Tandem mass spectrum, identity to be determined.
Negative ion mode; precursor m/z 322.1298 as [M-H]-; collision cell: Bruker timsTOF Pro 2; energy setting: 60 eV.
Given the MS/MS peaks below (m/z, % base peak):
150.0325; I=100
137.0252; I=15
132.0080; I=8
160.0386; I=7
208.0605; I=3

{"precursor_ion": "C16H20NO6-", "formula": "C16H21NO6", "rdbe": "7", "smiles": "CCC(C)(CC(=O)O)NC(=O)c1cc(OC)c2c(c1)OCCO2"}
